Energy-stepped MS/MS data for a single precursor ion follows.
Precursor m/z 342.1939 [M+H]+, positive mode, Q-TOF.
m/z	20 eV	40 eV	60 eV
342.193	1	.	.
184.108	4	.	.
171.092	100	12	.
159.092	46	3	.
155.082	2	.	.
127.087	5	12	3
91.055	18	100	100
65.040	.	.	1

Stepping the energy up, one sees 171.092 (C11H11N2+) lose its lead to 91.055 (C7H7+).
{"formula": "C18H23N5O2", "smiles": "CC1CN(C(=O)NCc2ccc(Cn3ccnc3)cc2)CC(=O)N1C"}
